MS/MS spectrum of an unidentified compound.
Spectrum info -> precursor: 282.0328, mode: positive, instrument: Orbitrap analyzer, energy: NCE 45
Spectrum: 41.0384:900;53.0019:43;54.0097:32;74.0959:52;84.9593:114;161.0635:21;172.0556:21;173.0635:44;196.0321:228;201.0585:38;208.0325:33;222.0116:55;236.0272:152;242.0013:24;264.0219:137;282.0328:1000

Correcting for [M+H]+, the parent compound comes out at 282.0328 - 1.0073 = 281.0255 Da.
formula_candidates=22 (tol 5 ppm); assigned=C13H9ClFNO3; error=+0.1 ppm; rdbe=9
Sub-formulas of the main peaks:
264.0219 C13H8ClFNO2+, loss of water (H2O)
236.0272 C12H8ClFNO+, loss of formic acid (or H2O + CO) (CH2O2)
222.0116 C11H6ClFNO+, loss of C2H4O2
201.0585 C12H8FNO+, loss of CH2ClO2
196.0321 C10H8ClFN+, loss of C3H2O3
173.0635 C11H8FN+, loss of C2H2ClO3
41.0384 C3H5+, loss of C10H5ClFNO3
Candidate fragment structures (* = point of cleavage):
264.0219 *C(=O)c1cn(C2CC2)c2cc(Cl)c(F)cc2c1=O
236.0272 *c1cn(C2CC2)c2cc(Cl)c(F)cc2c1=O
201.0585 *c1cc2c(cc1F)c(=O)c(*)cn2C1CC1
Output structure O=C(O)c1cn(C2CC2)c2cc(Cl)c(F)cc2c1=O, formula C13H9ClFNO3.
